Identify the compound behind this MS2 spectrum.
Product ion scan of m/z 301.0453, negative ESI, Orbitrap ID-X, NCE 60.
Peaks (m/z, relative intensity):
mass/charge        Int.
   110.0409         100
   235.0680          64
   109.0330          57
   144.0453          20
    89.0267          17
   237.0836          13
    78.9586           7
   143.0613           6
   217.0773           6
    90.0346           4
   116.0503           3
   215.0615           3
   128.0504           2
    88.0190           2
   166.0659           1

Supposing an [M-H]- ion, M works out to 301.0453 + 1.0073 = 302.0526 Da.
Mass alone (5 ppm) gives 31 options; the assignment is C15H11FN2O2S, error +0.2 ppm, RDBE 11.
MS2 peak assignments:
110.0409 C6H5FN-, loss of C9H5NO2S
90.0346 C6H4N-, loss of C9H6FNO2S
89.0267 C6H3N-, loss of C9H7FNO2S
Annotation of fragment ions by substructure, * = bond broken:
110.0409 *Nc1cccc(F)c1
90.0346 *Nc1cccc(*)c1
89.0267 *Nc1cccc(*)c1
Taken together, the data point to c1ccc(NS(=O)(=O)c2ccc3ncccc3c2)cc1F (C15H11FN2O2S).
